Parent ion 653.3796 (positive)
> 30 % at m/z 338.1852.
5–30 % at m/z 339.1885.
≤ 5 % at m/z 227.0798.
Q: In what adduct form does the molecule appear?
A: [2M+Na]+
Q: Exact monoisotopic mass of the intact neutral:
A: 315.1947
Q: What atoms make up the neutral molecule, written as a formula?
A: C18H25N3O2
Q: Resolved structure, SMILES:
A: CC1CCN(CC(=O)Nc2cccc(N3CCCC3=O)c2)CC1
Q: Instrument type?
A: Bruker timsTOF Pro 2
Q: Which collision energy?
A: 60 eV
Q: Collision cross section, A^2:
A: 264.9
